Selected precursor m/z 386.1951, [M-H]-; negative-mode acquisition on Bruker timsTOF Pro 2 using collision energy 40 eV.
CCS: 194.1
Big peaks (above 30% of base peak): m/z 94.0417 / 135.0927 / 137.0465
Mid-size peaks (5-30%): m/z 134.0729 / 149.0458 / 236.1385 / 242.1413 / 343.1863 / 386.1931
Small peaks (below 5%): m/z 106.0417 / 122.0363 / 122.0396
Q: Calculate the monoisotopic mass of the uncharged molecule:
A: 387.2019
Q: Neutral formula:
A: C18H25N7O3
Q: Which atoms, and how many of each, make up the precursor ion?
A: C18H24N7O3-
Q: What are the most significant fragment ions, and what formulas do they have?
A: 343.1863 C17H23N6O2-, 242.1413 C13H16N5-, 236.1385 C12H18N3O2-, 149.0458 C6H5N4O-, 137.0465 C5H5N4O-, 135.0927 C8H11N2-, 134.0729 C7H8N3-, 94.0417 C4H4N3-
Q: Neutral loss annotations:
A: CHNO (isocyanic acid) to 343.1863
Q: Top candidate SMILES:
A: COCCN1C(=O)CC(CNc2cncc(C(N)=O)n2)C1c1cnn(C)c1C
